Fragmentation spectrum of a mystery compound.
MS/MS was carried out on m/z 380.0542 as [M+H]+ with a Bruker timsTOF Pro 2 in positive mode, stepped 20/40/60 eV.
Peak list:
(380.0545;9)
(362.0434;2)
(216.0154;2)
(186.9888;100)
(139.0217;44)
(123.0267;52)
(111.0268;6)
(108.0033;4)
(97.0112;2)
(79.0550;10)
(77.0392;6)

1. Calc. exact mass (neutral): 379.0461
2. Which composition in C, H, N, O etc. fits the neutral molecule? C16H14FN3O3S2
3. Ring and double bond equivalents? 11
4. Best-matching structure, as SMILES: CSc1ccc(S(=O)(=O)NCc2noc(-c3cccc(F)c3)n2)cc1
